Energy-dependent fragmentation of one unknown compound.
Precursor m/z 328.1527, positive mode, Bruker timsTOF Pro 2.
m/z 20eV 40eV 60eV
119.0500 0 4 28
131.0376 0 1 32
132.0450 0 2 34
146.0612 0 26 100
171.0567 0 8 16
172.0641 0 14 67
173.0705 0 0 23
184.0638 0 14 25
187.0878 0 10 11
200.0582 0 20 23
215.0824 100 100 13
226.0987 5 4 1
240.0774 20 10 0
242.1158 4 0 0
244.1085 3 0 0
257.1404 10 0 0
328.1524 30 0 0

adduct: [M+H]+
formula: C15H17N7O2
smiles: COc1ccc(-n2nc(C(=O)NCc3nnn(C)n3)cc2C)cc1
name: 1-(4-methoxyphenyl)-5-methyl-N-[(2-methyl-2H-1,2,3,4-tetrazol-5-yl)methyl]-1H-pyrazole-3-carboxamide
